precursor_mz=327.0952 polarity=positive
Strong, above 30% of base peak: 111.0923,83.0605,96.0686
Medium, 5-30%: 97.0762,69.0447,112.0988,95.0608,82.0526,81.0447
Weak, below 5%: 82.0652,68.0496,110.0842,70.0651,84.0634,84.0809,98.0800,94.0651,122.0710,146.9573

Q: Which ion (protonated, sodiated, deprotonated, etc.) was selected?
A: [M+H]+
Q: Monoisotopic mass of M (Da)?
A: 326.0871
Q: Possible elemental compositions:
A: C8H19ClF3N4O2P (-2.2 ppm), C13H18N4O2S2 (+2.5 ppm), C11H17F6O2P (+2.7 ppm), C9H14F3N6O2P (+3.5 ppm), C23H15Cl (+5.2 ppm); 82 CHNOPSFCl formulas within 10 ppm
Q: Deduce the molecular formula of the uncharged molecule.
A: C13H18N4O2S2
Q: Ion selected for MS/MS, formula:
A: C13H19N4O2S2+
Q: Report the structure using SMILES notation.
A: CCN1CCN(S(=O)(=O)c2cccs2)CC1c1ncc[nH]1
Q: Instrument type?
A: Bruker timsTOF Pro 2
Q: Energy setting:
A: 60 eV
Q: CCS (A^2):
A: 167.8
